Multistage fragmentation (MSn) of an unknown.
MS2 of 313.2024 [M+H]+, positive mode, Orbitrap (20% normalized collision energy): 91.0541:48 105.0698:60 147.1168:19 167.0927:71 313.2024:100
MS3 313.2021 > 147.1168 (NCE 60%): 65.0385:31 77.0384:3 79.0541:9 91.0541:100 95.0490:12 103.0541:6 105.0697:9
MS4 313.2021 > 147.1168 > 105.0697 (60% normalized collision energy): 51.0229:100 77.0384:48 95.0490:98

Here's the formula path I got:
C18H25N4O+ -(C7H10N4O)-> C11H15+ -(C3H6)-> C8H9+
Predicted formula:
C18H24N4O
Structure, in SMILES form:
CC(C)CC(NC(=O)C1CCn2ncnc2C1)c1ccccc1
